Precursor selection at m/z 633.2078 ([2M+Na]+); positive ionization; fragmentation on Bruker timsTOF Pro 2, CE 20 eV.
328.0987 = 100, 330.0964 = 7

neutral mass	305.1086
formula	C16H19NO3S
precursor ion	C32H38N2NaO6S2+
